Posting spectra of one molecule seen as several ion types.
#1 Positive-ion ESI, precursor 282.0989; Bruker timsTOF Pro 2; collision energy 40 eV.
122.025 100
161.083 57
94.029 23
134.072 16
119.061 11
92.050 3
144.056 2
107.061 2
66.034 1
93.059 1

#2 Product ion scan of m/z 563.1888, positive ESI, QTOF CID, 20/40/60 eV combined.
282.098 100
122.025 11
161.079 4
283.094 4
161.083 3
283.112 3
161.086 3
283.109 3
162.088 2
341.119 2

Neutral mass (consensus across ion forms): 281.0916 from 282.0989 as [M+H]+, 281.0908 from 563.1888 as [2M+H]+
formula	C14H11N5O2
fragments	from the [2M+H]+ precursor, 282.098 C14H12N5O2+; 161.083 C8H9N4+; 122.025 C6H4NO2+
smiles	O=C(Nc1cccc(-c2nnc[nH]2)c1)c1ccc(O)nc1
